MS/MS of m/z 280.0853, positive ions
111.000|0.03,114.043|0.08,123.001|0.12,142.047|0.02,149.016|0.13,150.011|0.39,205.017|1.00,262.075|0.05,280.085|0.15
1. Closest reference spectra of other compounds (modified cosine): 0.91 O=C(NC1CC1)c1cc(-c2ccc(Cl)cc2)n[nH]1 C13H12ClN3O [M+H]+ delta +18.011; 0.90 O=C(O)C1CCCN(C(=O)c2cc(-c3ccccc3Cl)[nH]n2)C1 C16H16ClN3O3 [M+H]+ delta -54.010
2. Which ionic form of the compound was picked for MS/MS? [M+H]+
3. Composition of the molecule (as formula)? C13H14ClN3O2
4. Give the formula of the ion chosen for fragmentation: C13H15ClN3O2+
5. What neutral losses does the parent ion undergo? H2O (water) to 262.075
6. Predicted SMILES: CN(CCO)C(=O)c1cc(-c2ccccc2Cl)[nH]n1
7. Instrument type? Bruker timsTOF Pro 2
8. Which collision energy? stepped 20/40/60 eV
9. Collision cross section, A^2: 163.0
